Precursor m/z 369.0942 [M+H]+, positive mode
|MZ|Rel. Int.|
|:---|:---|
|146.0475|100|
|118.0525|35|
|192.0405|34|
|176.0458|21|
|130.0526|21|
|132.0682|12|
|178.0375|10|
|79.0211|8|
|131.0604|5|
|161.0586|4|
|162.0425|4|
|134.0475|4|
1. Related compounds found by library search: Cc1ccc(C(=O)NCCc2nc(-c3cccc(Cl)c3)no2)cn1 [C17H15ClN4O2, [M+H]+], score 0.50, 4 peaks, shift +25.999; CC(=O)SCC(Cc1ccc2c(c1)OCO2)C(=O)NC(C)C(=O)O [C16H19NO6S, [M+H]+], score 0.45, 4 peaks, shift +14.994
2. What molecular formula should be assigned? C16H12N6O5
3. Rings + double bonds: 14
4. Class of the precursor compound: Benzimidazoles
5. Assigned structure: O=[N+]([O-])c1ccc2nc(COCc3nc4ccc([N+](=O)[O-])cc4[nH]3)[nH]c2c1
6. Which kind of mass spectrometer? Orbitrap ID-X
7. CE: NCE 60
